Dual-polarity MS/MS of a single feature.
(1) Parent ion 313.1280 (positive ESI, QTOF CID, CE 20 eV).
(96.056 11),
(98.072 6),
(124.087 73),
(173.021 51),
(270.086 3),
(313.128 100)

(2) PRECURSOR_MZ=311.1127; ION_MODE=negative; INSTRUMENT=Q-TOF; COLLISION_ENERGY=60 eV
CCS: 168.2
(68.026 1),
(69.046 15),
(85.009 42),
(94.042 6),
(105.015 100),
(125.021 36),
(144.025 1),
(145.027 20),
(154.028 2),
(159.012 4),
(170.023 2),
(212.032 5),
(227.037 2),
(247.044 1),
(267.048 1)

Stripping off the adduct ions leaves 312.1207 from 313.1280 as [M+H]+; 312.1200 from 311.1127 as [M-H]-.
1. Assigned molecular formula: C14H15F3N4O
2. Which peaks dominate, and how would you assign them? from the [M+H]+ precursor, 173.021 C8H4F3O+; 98.072 C4H8N3+
3. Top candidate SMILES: CCn1ncnc1C(C)NC(=O)c1ccc(F)c(C(F)F)c1
4. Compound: 3-(difluoromethyl)-N-[1-(1-ethyl-1H-1,2,4-triazol-5-yl)ethyl]-4-fluorobenzamide
